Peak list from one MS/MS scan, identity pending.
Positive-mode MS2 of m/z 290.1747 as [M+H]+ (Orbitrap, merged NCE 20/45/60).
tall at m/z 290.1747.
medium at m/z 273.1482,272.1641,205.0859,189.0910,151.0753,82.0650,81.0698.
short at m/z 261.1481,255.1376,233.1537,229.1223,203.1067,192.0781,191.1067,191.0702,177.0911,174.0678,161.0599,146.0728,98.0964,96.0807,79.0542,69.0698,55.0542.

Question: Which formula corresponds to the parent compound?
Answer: C17H23NO3
Question: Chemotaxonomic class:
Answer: Indanes / Indanones
Question: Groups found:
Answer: ketone, methoxy, secondary amine, benzene ring, piperidine
Question: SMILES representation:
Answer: COc1cc2c(cc1OC)C(=O)C(CC1CCNCC1)C2
